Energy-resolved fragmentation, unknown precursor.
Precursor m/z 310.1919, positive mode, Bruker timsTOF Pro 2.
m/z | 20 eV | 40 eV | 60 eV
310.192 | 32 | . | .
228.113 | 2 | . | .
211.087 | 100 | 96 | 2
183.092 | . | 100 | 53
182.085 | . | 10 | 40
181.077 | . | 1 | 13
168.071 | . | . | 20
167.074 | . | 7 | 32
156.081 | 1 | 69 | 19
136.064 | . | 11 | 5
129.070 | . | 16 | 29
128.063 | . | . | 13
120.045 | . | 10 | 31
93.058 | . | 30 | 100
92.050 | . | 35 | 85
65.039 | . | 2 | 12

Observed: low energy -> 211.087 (C13H11N2O+) base peak; high energy -> 93.058 (C6H7N+) base peak.
1. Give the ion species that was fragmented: [M+H]+
2. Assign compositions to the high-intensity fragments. 211.087 C13H11N2O+, 183.092 C12H11N2+, 182.085 C12H10N2+, 181.077 C12H9N2+, 168.071 C11H8N2+, 167.074 C12H9N+, 156.081 C11H10N+, 136.064 C7H8N2O+
3. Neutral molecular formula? C19H23N3O
4. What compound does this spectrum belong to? N-cyclohexyl-3-{[(pyridin-2-yl)methyl]amino}benzamide
5. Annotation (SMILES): O=C(NC1CCCCC1)c1cccc(NCc2ccccn2)c1
